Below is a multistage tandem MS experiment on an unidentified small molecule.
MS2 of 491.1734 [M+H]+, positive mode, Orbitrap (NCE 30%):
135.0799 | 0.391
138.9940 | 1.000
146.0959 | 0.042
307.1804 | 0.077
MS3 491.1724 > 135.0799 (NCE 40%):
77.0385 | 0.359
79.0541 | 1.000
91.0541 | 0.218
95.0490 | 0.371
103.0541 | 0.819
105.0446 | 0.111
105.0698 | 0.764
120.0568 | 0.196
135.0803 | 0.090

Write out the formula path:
C28H28ClN2O4+ -(C19H17ClN2O3)-> C9H11O+
FORMULA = C28H27ClN2O4
SMILES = C(=O)(c1ccc(Cl)cc1)N(CCc1ccc(OC)cc1)C1CC(=O)N(c2ccc(CC)cc2)C1=O
